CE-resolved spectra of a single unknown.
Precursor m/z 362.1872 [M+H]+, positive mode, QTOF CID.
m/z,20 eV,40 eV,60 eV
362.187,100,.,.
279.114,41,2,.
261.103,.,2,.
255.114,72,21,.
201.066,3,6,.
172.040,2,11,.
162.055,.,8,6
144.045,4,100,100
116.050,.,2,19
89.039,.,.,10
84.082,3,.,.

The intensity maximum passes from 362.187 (C22H24N3O2+) at low energy to 144.045 (C9H6NO+) at high energy.
{"fragments": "255.114 C15H15N2O2+; 172.040 C10H6NO2+; 144.045 C9H6NO+; 116.050 C8H6N+", "formula": "C22H23N3O2", "smiles": "Cc1ccccc1NC1CCN(C(=O)c2cc(=O)c3ccccc3[nH]2)CC1"}
